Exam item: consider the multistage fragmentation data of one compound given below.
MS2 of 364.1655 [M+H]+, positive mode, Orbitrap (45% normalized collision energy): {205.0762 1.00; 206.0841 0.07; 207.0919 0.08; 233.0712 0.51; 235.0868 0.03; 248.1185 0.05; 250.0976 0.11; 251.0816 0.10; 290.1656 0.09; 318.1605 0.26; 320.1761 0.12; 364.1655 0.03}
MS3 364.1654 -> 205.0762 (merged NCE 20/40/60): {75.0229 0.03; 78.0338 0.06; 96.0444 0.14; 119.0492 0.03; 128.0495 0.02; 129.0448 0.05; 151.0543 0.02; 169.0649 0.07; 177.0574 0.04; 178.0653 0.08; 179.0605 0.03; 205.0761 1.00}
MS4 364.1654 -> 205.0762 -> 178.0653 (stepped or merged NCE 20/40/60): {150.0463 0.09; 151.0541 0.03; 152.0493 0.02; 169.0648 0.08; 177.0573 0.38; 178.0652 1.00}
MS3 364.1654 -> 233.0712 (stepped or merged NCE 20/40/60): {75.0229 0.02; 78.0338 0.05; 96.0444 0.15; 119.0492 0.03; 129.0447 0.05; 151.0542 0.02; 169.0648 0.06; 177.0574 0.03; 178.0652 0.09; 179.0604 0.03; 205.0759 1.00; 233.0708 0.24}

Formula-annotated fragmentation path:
C21H22N3O3+ -(C7H13NO3)-> C14H9N2+ -(CHN)-> C13H8N+
C21H22N3O3+ -(C6H13NO2)-> C15H9N2O+
- Proposed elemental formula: C21H21N3O3
- Name: (S)-4-methyl-2-(2-(pyridin-2-yl)quinoline-4-carboxamido)pentanoic acid
- What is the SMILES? CC(C)CC(NC(=O)c1cc(-c2ccccn2)nc2ccccc12)C(=O)O
